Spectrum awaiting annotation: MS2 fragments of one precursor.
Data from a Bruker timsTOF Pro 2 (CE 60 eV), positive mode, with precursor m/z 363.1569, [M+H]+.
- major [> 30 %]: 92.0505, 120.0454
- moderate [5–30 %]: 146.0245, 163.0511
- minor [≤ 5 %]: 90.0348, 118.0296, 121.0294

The [M+H]+ assignment implies a neutral mass of 363.1569 - 1.0073 = 362.1496 Da.
Formula: C19H18N6O2, +1.4 ppm, RDBE 14 (one of 89 candidates at 10 ppm).
What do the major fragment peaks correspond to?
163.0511 C8H7N2O2+, loss of C11H12N4
146.0245 C8H4NO2+, loss of C11H15N5
120.0454 C7H6NO+, loss of C12H13N5O
92.0505 C6H6N+, loss of C13H13N5O2
90.0348 C6H4N+, loss of C13H15N5O2
Possible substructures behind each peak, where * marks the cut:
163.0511 *C(=O)c1ccc(NC(N)=O)cc1
146.0245 *C(=O)Nc1ccc(C(*)=O)cc1
92.0505 *Nc1ccc(*)cc1
90.0348 *Nc1ccc(*)cc1
What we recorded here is {4-[3-(4-phenyl-1H-1,2,3-triazol-1-yl)azetidine-1-carbonyl]phenyl}urea, with formula C19H18N6O2 and SMILES NC(=O)Nc1ccc(C(=O)N2CC(n3cc(-c4ccccc4)nn3)C2)cc1.
